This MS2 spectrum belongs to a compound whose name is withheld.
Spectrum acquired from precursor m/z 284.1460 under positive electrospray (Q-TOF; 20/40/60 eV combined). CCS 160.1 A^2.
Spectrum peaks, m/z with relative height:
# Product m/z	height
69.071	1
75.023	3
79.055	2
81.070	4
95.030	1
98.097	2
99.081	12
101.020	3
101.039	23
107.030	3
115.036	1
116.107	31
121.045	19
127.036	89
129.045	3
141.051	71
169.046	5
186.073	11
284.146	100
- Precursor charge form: [M+H]+
- Proposed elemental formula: C15H19F2NO2
- Moieties: amide; benzene ring; aryl fluoride
- Predicted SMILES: CC(NC(=O)CCc1ccc(F)cc1F)C1CCOC1
- Putative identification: 3-(2,4-difluorophenyl)-N-[1-(oxolan-3-yl)ethyl]propanamide
